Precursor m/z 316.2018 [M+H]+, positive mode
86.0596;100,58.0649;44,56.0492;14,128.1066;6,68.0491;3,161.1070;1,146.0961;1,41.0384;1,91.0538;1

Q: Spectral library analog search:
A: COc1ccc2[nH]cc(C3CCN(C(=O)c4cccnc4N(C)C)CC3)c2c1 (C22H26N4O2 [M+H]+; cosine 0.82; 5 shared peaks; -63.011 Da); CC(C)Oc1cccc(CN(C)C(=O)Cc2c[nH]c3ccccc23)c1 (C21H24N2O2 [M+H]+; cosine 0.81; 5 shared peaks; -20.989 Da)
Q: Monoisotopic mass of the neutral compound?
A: 315.1947
Q: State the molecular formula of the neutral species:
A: C18H25N3O2
Q: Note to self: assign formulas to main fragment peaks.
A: 128.1066 C7H14NO+; 86.0596 C4H8NO+; 68.0491 C4H6N+; 58.0649 C3H8N+; 56.0492 C3H6N+
Q: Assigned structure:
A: C(C)(C)N1CCOC(c2nc(-c3ccc(C(C)C)cc3)no2)C1
Q: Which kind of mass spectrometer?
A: Orbitrap ID-X
Q: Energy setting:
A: NCE 60
